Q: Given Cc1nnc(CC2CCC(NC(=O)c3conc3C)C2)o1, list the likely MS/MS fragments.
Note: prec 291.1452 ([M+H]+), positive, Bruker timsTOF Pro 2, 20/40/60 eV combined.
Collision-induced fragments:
{ion 165.103: 1.00, ion 291.145: 0.66, ion 82.029: 0.28, ion 110.024: 0.21, ion 126.092: 0.20, ion 99.056: 0.16, ion 166.061: 0.05, ion 182.129: 0.04}
